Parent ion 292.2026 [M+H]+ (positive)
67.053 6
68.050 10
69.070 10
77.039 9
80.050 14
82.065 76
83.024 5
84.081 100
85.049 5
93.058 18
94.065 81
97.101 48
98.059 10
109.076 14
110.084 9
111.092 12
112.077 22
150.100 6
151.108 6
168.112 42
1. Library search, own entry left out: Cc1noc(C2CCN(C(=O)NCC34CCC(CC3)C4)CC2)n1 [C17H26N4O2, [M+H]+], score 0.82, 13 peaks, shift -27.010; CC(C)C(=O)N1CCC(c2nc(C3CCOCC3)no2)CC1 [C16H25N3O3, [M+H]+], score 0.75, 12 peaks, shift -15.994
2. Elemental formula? C16H25N3O2
3. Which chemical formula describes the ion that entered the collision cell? C16H26N3O2+
4. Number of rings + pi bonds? 6
5. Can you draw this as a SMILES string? Cc1noc(C2CCN(C(=O)C3CCCC(C)C3)CC2)n1
6. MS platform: Bruker timsTOF Pro 2
7. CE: 60 eV
8. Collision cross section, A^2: 174.6
